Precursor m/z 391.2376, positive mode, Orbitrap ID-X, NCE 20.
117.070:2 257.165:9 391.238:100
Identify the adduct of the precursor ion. [M+H]+
Which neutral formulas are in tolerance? C22H34ClF3 (+0.5 ppm), C25H30N2O2 (-1.0 ppm), C18H30N8S (-2.8 ppm), C13H33F2N6O3P (-4.2 ppm), C10H31FN10O3S (+4.6 ppm); 23 CHNOPSFCl formulas within 5 ppm
Formula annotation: C25H30N2O2
Inferred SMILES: CCC(CC)(C1=NC(Cc2ccccc2)CO1)C1=NC(Cc2ccccc2)CO1
